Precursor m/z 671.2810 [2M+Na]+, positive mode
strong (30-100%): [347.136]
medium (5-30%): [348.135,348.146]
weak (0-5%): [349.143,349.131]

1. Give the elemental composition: C17H19F3N2O
2. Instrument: Bruker timsTOF Pro 2
3. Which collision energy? 40 eV
4. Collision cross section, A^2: 264.2
